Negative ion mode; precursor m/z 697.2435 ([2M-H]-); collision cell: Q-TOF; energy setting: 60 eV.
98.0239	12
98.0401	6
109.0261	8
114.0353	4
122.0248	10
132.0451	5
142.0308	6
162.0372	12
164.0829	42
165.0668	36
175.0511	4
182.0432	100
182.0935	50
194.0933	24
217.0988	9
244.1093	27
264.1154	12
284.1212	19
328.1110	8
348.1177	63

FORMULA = C14H18F3N3O4
RDBE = 6
GROUPS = carboxylic acid; amide; pyrrolidine; trifluoromethyl
SMILES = CC(C)c1noc(CCC(=O)N2CC(C(=O)O)C(C(F)(F)F)C2)n1
NAME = (3S,4S)-1-{3-[3-(propan-2-yl)-1,2,4-oxadiazol-5-yl]propanoyl}-4-(trifluoromethyl)pyrrolidine-3-carboxylic acid
